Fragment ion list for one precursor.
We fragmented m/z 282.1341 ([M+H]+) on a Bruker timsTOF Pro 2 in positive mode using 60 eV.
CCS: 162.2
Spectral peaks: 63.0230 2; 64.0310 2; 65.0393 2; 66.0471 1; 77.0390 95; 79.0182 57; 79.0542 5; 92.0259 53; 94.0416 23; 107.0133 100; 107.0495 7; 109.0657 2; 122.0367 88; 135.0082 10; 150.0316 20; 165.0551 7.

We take [M+H]+, so the intact neutral weighs 282.1341 - 1.0073 = 281.1268 Da.
15 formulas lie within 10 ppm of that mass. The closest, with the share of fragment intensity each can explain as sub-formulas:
C14H19NO5 +1.8 ppm, 100%
C12H16FN5O2 -7.0 ppm, 100%
C13H20N3O2P -8.9 ppm, 100%
C14H20ClN3O -9.5 ppm, 92%
Fragment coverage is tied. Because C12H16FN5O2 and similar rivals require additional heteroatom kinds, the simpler C14H19NO5 is chosen (+1.8 ppm; RDBE 6).
Sub-formulas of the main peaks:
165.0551 C9H9O3+, loss of C5H11NO2
150.0316 C8H6O3+, loss of C6H14NO2
122.0367 C7H6O2+, loss of C7H14NO3
107.0495 C7H7O+, loss of C7H13NO4
94.0416 C6H6O+, loss of C8H14NO4
92.0259 C6H4O+, loss of C8H16NO4
79.0542 C6H7+, loss of C8H13NO5
77.0390 C6H5+, loss of C8H15NO5; phenyl
Fragment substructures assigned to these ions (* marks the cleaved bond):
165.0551 *C(=O)c1cc(OC)ccc1OC
Identified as COC(=O)C(C)(C)NC(=O)c1cc(OC)ccc1OC (molecular formula C14H19NO5).
